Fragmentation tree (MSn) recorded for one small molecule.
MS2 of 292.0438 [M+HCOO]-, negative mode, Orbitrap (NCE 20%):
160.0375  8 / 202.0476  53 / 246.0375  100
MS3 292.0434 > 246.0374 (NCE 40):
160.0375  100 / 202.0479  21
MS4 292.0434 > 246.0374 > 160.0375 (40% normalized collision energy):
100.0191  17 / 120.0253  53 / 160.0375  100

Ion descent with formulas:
C11H9F3NO5- -(CH2O2)-> C10H7F3NO3- -(C3H2O3)-> C7H5F3N-
Formula	C10H8F3NO3
Smiles	CC(=O)Nc1cc(C(=O)O)cc(C(F)(F)F)c1
